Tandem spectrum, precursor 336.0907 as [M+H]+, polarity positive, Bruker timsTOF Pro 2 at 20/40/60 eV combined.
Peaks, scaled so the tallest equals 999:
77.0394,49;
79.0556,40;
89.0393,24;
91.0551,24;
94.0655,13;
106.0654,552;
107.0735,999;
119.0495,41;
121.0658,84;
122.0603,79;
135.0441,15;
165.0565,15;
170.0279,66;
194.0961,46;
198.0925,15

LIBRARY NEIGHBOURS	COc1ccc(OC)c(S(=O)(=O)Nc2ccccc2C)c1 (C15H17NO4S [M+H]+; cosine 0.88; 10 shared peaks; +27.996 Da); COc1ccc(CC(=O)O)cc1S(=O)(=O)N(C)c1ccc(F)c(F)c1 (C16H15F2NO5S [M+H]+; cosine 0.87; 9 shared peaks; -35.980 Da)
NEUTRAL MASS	335.0827
CANDIDATE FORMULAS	C14H11F2N5O3 (+1.3 ppm), C16H17NO5S (+2.0 ppm), C11H12F3N5O4 (-2.1 ppm), C10H17ClF3N3O4 (-7.6 ppm), C13H21NO5S2 (-8.0 ppm); 81 CHNOPSFCl formulas within 10 ppm
FORMULA	C16H17NO5S
DIAGNOSTIC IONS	121.0658 = methoxybenzyl, 91.0551 = benzyl/tropylium, 77.0394 = phenyl
SMILES	COc1ccc(CC(=O)O)cc1S(=O)(=O)Nc1cccc(C)c1
